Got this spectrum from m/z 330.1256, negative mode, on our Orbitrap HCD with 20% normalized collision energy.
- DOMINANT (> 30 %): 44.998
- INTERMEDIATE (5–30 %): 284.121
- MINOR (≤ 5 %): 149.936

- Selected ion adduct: [M+HCOO]-
- neutral_monoisotopic_mass: 285.1277
- What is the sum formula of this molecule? C16H16FN3O
- Fragment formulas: 284.121 C16H15FN3O-
- Which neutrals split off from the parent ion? CH2O2 (formic acid from the adduct) to 284.121
- Translate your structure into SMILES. Cc1cc(CNC(=O)C2CC2c2ccc(F)cc2)ncn1
